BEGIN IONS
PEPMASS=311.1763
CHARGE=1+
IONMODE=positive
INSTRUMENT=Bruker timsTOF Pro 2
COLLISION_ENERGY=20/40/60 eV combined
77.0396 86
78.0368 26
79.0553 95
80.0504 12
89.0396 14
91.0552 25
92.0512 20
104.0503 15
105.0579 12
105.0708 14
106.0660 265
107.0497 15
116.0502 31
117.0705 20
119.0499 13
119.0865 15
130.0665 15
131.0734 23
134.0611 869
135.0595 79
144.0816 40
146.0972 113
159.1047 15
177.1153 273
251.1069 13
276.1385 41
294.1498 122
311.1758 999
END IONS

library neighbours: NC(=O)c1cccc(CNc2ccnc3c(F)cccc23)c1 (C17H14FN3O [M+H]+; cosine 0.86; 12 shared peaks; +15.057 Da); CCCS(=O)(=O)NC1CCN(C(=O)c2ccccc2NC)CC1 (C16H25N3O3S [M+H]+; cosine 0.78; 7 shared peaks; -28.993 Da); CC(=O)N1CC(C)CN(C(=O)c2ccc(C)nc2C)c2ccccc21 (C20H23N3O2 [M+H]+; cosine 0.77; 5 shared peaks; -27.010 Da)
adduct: [M+H]+
candidate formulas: C19H22N2O2 (+2.9 ppm), C16H26ClF3 (+4.9 ppm), C15H28ClFO3 (-6.7 ppm); 25 CHNOPSFCl formulas within 10 ppm
formula: C19H22N2O2
precursor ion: C19H23N2O2+
diagnostic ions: 91.0552 = benzyl/tropylium, 77.0396 = phenyl
rdbe: 10
smiles: Cc1ccccc1C1CN(Cc2cccc(C(N)=O)c2)CCO1
